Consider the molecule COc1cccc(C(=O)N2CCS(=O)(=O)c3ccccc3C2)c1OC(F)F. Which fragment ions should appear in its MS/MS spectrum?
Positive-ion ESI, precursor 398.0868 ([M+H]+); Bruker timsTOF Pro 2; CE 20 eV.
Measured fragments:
# FAINT (up to 5%)
224.0726
# INTENSE (over 30%)
201.0361 [C9H7F2O3+]	228.0497	378.0812 [C18H17FNO5S+]
Ion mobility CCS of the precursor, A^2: 180.9
